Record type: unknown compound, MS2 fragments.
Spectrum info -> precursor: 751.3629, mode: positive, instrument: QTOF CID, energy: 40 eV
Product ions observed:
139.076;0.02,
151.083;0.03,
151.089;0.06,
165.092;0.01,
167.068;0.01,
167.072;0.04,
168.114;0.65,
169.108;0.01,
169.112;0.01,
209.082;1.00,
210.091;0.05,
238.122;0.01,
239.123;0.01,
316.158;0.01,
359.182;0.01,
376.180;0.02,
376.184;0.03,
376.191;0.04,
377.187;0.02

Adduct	[2M+H]+
Formula	C19H25N3O5
Smiles	COc1ccc(C(CC(=O)O)NC(=O)c2cc(C(C)(C)C)n[nH]2)cc1OC
Name	3-[(3-tert-butyl-1H-pyrazol-5-yl)formamido]-3-(3,4-dimethoxyphenyl)propanoic acid
